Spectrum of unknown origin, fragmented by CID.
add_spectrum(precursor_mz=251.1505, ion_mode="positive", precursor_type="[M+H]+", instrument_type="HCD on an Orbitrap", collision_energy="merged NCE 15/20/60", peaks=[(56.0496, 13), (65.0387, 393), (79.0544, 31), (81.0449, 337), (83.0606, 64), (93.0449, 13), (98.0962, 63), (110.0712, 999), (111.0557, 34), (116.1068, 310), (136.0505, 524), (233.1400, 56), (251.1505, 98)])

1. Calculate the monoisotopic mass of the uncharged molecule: 250.1430
2. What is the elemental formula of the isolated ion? C12H19N4O2+
3. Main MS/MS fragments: 136.0505 C6H6N3O+; 116.1068 C6H14NO+; 110.0712 C5H8N3+; 81.0449 C4H5N2+; 65.0387 C5H5+
4. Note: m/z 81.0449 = C4H5N2+
5. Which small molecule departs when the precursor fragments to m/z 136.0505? C6H13NO
6. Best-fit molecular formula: C12H18N4O2
7. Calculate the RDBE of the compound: 6
8. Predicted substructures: alcohol, urea
9. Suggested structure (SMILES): O=C(NCCC1(O)CCC1)NCc1cccnn1
